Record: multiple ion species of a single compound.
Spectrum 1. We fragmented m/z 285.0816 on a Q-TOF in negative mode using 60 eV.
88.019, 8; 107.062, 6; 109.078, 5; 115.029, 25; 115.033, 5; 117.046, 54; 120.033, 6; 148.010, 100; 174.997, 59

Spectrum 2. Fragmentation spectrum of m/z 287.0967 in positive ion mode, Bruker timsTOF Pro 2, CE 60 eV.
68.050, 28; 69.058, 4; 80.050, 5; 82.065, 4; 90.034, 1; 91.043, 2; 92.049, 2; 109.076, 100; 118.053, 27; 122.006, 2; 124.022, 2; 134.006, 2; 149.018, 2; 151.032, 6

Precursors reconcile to 286.0889 from 285.0816 as [M-H]-; 286.0894 from 287.0967 as [M+H]+.
formula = C14H14N4OS
fragments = from the [M-H]- precursor, 174.997 C8H3N2OS-, 148.010 C7H4N2S-, 120.033 C6H4N2O-, 117.046 C7H5N2-, 107.062 C6H7N2-
smiles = Cc1n[nH]c(C)c1CC(=O)Nc1ccc2sncc2c1
